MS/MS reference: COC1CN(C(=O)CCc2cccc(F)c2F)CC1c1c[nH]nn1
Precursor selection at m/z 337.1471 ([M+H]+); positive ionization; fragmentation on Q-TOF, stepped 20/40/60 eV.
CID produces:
strong (>30%): 141.052 [C8H7F2+] 169.110 337.147 [C16H19F2N4O2+]
medium (5-30%): 80.050 92.050 109.077 112.077 [C6H10NO+] 137.083
CCS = 172.2
